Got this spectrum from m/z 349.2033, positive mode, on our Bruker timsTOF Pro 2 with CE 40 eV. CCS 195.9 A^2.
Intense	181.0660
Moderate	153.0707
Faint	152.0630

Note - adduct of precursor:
[M+H]+
Empirical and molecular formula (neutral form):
C21H24N4O
Annotated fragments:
181.0660 C13H9O+; 153.0707 C12H9+; 152.0630 C12H8+
Can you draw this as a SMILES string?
CN(C)C(CNC(=O)c1ccc(-c2ccccc2)cc1)c1cnn(C)c1
